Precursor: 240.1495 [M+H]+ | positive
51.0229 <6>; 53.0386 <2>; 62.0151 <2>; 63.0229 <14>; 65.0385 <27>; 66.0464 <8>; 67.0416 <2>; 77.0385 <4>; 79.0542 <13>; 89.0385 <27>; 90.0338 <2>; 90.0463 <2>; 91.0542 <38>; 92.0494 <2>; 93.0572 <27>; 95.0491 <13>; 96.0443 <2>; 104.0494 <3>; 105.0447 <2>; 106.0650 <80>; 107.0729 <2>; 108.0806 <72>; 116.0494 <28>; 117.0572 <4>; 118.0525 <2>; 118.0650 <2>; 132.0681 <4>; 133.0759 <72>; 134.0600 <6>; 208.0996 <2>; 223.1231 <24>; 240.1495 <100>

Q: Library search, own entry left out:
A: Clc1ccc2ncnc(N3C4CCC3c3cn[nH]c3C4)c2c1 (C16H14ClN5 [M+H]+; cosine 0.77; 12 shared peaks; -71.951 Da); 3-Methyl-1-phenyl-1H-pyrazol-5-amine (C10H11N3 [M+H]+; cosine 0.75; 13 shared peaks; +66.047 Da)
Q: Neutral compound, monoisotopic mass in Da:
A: 239.1422
Q: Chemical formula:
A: C15H17N3
Q: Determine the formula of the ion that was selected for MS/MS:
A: C15H18N3+
Q: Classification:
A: Benzene and substituted derivatives / Toluenes
Q: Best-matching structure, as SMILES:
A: Cc1ccccc1N=C(N)Nc1ccccc1C
Q: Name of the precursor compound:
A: 1,3-Di-o-tolylguanidine
Q: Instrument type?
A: Orbitrap ID-X, MSn scans merged into one pseudo-MS2
Q: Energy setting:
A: stepped or merged NCE 20/40/45/60
